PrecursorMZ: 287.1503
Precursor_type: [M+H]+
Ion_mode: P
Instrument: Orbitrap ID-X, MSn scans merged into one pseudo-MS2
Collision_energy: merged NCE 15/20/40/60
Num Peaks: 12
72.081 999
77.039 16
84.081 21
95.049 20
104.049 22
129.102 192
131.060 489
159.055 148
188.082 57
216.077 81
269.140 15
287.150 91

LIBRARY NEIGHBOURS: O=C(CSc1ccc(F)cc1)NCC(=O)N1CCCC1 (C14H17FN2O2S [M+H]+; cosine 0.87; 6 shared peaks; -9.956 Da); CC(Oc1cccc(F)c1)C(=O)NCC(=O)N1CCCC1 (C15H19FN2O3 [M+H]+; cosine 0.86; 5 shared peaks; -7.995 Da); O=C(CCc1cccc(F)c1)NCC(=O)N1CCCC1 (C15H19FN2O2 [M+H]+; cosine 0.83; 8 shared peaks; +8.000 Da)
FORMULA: C15H18N4O2
PRECURSOR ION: C15H19N4O2+
FRAGMENTS: 216.077 C11H10N3O2+, 188.082 C10H10N3O+, 159.055 C9H7N2O+, 131.060 C8H7N2+, 129.102 C6H13N2O+, 72.081 C4H10N+
GROUPS: amide, benzene ring, pyrrolidine, pyrazole
SMILES: O=C(Cc1ccc2[nH]ncc2c1)NCC(=O)N1CCCC1
